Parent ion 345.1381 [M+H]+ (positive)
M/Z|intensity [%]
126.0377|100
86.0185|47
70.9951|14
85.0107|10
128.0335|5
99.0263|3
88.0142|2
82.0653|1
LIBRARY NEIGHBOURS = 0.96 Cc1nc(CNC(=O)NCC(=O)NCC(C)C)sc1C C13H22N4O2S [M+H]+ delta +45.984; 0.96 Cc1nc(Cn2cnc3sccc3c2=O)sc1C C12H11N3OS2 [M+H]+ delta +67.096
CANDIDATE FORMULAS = C17H20N4O2S (+0.4 ppm), C14H27ClFO4P (-3.3 ppm), C14H18F2N4O4 (+3.5 ppm), C16H22ClF5 (-6.4 ppm), C9H25ClN8S2 (-6.9 ppm); 69 CHNOPSFCl formulas within 10 ppm
FORMULA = C17H20N4O2S
FRAGMENTS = 126.0377 C6H8NS+
SMILES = Cc1nc(CNC(=O)NCCOc2ccc(CC#N)cc2)sc1C
INSTRUMENT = Bruker timsTOF Pro 2
COLLISION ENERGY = 60 eV
CCS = 173.7
